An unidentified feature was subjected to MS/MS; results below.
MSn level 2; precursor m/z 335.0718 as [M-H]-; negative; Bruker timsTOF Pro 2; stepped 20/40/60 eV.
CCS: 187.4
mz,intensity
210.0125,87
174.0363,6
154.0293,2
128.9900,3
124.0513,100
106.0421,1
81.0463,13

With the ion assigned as [M-H]-, the free molecule has mass 335.0718 + 1.0073 = 336.0791.
formula_candidates=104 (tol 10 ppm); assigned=C15H14ClFN4O2; error=+0.4 ppm; rdbe=10
Product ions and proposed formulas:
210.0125 C10H6ClFNO-, loss of C5H7N3O
174.0363 C10H5FNO-, loss of C5H8ClN3O
124.0513 C5H6N3O-, loss of C10H7ClFNO
81.0463 C4H5N2-, loss of C11H8ClFN2O2
Rough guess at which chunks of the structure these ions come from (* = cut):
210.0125 *C1CC(=O)N(c2ccc(Cl)c(F)c2)C1
174.0363 *c1ccc(N2CC(*)CC2=O)cc1F
124.0513 *NC(=O)Cc1ccn[nH]1
81.0463 *Cc1ccn[nH]1
Our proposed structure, O=C(Cc1ccn[nH]1)NC1CC(=O)N(c2ccc(Cl)c(F)c2)C1, matches the formula C15H14ClFN4O2.
